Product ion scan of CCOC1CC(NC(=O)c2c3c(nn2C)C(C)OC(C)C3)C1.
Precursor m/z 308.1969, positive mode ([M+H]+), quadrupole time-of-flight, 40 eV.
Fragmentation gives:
strong (30-100%): [121.077 [C7H9N2+] 149.072 [C8H9N2O+]]
medium (5-30%): [80.050 [C5H6N+] 94.066 [C6H8N+] 95.061 [C5H7N2+] 123.092 [C7H11N2+] 193.099 [C10H13N2O2+] 210.125 [C10H16N3O2+] 236.140 [C12H18N3O2+]]
weak (0-5%): [167.119 [C9H15N2O+]]
CCS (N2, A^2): 177.3
